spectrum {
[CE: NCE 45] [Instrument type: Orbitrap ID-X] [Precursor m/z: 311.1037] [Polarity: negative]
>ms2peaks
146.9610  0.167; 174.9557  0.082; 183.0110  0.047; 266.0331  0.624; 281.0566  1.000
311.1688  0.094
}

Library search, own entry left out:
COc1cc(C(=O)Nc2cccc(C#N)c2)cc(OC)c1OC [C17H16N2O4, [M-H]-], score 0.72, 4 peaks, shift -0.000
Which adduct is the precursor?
[M-H]-
Formula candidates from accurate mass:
C17H16N2O4 (-0.1 ppm), C9H18ClFN6O3 (-1.0 ppm), C11H17N6O3P (+3.2 ppm); 25 CHNOPSFCl formulas within 5 ppm
Give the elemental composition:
C17H16N2O4
Structure, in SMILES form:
COc1ccc(-c2nc3ccc(NC(C)=O)cc3o2)cc1OC
What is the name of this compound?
N-[2-(3,4-dimethoxyphenyl)-1,3-benzoxazol-6-yl]acetamide
